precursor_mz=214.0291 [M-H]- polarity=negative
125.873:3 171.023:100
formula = C7H9N3O3S
precursor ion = C7H8N3O3S-
name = Sulfacarbamide
smiles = NC(=O)NS(=O)(=O)c1ccc(N)cc1
instrument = Orbitrap ID-X
collision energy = 30% (normalized)
